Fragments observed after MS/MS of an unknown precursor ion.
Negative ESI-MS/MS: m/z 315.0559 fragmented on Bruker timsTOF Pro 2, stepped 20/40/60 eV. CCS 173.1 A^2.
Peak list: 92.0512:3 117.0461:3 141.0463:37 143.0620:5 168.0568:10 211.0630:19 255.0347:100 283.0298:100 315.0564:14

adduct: [M-H]-
precursor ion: C14H11N4O3S-
fragments: 283.0298 C13H7N4O2S-; 255.0347 C12H7N4OS-; 211.0630 C11H7N4O-
neutral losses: CH4O (methanol) to 283.0298
formula: C14H12N4O3S
rdbe: 11
smiles: COC(=O)CSc1nc2c(cnn2-c2ccccc2)c(=O)[nH]1
